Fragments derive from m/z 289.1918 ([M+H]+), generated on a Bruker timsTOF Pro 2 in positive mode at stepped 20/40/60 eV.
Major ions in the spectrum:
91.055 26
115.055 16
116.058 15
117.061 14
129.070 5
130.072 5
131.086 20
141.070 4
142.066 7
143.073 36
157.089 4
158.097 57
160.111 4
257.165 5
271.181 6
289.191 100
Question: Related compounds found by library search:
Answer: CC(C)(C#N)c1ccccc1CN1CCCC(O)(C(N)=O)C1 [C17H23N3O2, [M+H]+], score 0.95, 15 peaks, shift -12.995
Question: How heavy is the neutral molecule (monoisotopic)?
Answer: 288.1838
Question: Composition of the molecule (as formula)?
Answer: C17H24N2O2
Question: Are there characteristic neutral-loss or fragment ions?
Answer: 91.055 = benzyl/tropylium
Question: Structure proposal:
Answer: COC1CC(CO)N(Cc2ccccc2C(C)(C)C#N)C1
